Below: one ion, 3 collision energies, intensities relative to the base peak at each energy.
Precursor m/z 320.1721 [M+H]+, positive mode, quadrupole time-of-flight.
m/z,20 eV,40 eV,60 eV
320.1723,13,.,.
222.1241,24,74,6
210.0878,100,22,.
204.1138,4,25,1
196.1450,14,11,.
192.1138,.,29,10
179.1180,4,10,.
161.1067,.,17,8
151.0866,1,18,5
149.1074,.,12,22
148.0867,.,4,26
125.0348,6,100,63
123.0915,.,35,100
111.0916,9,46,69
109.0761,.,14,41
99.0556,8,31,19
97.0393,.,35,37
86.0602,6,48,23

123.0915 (C7H11N2+) becomes the base peak at high energy, while 210.0878 (C9H12N3O3+) holds that role at low energy.
What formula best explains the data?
C15H21N5O3
Give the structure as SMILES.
c1(C2OCCC2NC(=O)Nc2cc(C)on2)c(C)nn(C)c1C
